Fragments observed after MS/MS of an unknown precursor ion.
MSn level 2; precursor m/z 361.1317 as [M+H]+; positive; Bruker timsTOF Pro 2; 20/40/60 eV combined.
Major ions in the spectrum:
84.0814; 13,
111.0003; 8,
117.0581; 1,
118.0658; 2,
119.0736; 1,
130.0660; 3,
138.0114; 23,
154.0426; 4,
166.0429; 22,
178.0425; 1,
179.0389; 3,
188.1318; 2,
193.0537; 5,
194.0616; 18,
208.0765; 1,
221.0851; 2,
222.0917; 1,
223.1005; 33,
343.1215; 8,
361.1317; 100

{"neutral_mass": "360.1241", "precursor_ion": "C19H22ClN2O3+", "fragments": "343.1215 C19H20ClN2O2+; 223.1005 C12H16ClN2+; 193.0537 C10H10ClN2+; 166.0429 C9H9ClN+; 154.0426 C8H9ClN+; 138.0114 C7H5ClN+; 111.0003 C6H4Cl+; 84.0814 C5H10N+", "neutral_losses": "H2O (water) to 343.1215", "formula": "C19H21ClN2O3", "rdbe": "10", "groups": "carboxylic acid, tertiary amine, aniline nitrogen, benzene ring, piperazine, aryl chloride", "smiles": "O=C(O)c1ccccc1OCCN1CCN(c2ccc(Cl)cc2)CC1"}
